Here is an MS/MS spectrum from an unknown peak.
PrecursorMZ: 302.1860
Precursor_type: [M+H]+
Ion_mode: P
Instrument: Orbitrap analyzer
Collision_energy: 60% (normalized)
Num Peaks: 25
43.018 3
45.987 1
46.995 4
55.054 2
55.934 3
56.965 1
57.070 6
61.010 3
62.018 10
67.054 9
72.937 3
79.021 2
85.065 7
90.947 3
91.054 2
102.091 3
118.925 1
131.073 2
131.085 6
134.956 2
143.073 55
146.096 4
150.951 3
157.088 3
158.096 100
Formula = C17H23N3O2
Smiles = C1COCCC1NC(=O)NCCc1c[nH]c2cccc(C)c12
